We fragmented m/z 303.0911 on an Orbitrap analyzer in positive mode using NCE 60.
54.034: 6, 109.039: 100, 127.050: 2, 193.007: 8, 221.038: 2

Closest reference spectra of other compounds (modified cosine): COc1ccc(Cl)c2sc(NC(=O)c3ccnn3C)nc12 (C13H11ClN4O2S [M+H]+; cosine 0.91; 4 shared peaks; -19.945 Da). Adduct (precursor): [M+H]+. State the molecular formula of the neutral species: C14H14N4O2S. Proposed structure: CCOc1ccc2nc(NC(=O)c3ccnn3C)sc2c1.
